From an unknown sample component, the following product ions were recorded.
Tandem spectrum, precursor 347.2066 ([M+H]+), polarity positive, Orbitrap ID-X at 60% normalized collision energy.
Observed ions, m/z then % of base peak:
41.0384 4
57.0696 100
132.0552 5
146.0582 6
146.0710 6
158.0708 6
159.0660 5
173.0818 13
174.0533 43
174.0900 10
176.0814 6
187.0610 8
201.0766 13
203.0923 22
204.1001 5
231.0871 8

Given [M+H]+, one obtains M = 347.2066 - 1.0073 = 346.1993 Da.
Neutral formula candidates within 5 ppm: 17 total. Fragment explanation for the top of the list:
C18H26N4O3 -3.4 ppm, 96%
C9H28FN8O3P -3.7 ppm, 67%
C14H22N10O +4.4 ppm, 93%
The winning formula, C18H26N4O3, shows a -3.4 ppm deviation and RDBE 8.
Major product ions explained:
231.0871 C11H11N4O2+, loss of C7H16O
203.0923 C10H11N4O+, loss of C8H16O2
201.0766 C10H9N4O+, loss of C8H18O2
187.0610 C9H7N4O+, loss of C9H20O2
174.0900 C9H10N4+, loss of C9H17O3
174.0533 C8H6N4O+, loss of C10H21O2
173.0818 C9H9N4+, loss of C9H18O3
146.0582 C7H6N4+, loss of C11H21O3
57.0696 C4H9+, loss of C14H18N4O3; butyl cation
The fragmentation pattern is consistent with C(CCC)C(CC)C(=O)Nc1ccc(N2CCOCC2)c2nonc12, formula C18H26N4O3.
